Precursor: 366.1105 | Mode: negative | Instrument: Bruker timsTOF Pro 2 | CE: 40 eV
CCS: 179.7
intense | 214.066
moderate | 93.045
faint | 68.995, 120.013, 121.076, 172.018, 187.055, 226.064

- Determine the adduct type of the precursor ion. [M-H]-
- Formulas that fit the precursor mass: C14H20F3N3O3S (+0.1 ppm), C10H23ClFN3O8 (+5.5 ppm), C12H19F6N3OS (+6.7 ppm), C11H20Cl2FN9 (-6.8 ppm); 103 CHNOPSFCl formulas within 10 ppm
- Which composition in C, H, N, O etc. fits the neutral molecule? C14H20F3N3O3S
- Canonical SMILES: OC1(C(F)(F)F)CCN(c2ncccc2S(=O)(=O)NC(C)C)CC1
